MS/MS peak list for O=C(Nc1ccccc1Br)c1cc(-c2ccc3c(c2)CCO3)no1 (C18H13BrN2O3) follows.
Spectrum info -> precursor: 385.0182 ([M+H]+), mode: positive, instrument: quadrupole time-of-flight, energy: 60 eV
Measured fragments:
77.040:13[C6H5+] 91.042:15[C6H5N+] 91.055:17[C7H7+] 103.055:26[C8H7+] 104.051:7[C7H6N+] 119.050:25[C8H7O+] 130.065:9[C9H8N+] 131.050:49 133.065:7 145.065:6 146.061:14[C9H8NO+] 154.951:10[C6H4Br+] 158.061:100[C10H8NO+] 169.961:14[C6H5BrN+] 181.960:5[C7H5BrN+] 188.071:7[C11H10NO2+] 222.092:14 235.089:6[C15H11N2O+]
